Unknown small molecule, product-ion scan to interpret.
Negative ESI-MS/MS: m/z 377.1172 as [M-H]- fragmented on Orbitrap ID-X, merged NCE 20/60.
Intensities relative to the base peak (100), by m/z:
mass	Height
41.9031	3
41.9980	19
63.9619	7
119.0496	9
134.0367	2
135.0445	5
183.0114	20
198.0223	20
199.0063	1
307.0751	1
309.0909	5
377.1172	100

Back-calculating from [M-H]-, 377.1172 + 1.0073 yields a neutral mass of 378.1245 Da.
Filtering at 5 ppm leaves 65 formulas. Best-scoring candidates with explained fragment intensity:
C13H23ClN6O3S +1.0 ppm, 96%
C18H22N2O5S -1.2 ppm, 97%
C12H23N6O4PS +1.5 ppm, 97%
Rather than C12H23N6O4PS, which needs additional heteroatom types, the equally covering C18H22N2O5S is selected (-1.2 ppm, RDBE 9).
Product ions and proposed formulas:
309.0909 C14H17N2O4S-, loss of C4H4O
198.0223 C8H8NO3S-, loss of C10H13NO2
183.0114 C8H7O3S-, loss of C10H14N2O2
135.0445 C8H7O2-, loss of C10H14N2O3S
119.0496 C8H7O-, loss of C10H14N2O4S
63.9619 O2S-, loss of C18H21N2O3
41.9980 CNO-, loss of C17H21NO4S; cyanate
Fragment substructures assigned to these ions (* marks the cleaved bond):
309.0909 *N1CCC(C(=O)NS(=O)(=O)c2ccc3c(c2)CCO3)CC1
198.0223 *NS(=O)(=O)c1ccc2c(c1)CCO2
183.0114 *S(=O)(=O)c1ccc2c(c1)CCO2
119.0496 *c1ccc2c(c1)CCO2
In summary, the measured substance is C1CN(C(=O)C2CC2)CCC1C(=O)NS(=O)(=O)c1ccc2c(c1)CCO2, of composition C18H22N2O5S.
